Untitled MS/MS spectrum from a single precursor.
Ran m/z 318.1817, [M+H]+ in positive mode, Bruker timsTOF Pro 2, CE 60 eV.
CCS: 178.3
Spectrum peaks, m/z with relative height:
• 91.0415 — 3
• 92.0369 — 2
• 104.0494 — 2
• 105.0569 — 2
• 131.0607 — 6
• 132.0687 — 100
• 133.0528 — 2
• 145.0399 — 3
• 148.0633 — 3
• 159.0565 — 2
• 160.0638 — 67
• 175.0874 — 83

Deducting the [M+H]+ adduct from the precursor gives 318.1817 - 1.0073 = 317.1744 Da.
formula_candidates=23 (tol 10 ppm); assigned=C17H23N3O3; error=+1.5 ppm; rdbe=8
Given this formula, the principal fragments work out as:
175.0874 C10H11N2O+, loss of C7H13NO2
160.0638 C9H8N2O+, loss of C8H16NO2
145.0399 C8H5N2O+, loss of C9H19NO2
132.0687 C8H8N2+, loss of C9H16NO3
131.0607 C8H7N2+, loss of C9H17NO3
Fragment-to-structure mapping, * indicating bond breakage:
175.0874 *Cc1nc2cc(OC)ccc2n1C
160.0638 *c1nc2cc(OC)ccc2n1C
132.0687 *c1ccc2c(c1)nc(*)n2C
131.0607 *c1ccc2c(c1)nc(*)n2C
Compound: COc1ccc2c(c1)nc(CNC(=O)C1CCCOC1C)n2C; Formula: C17H23N3O3
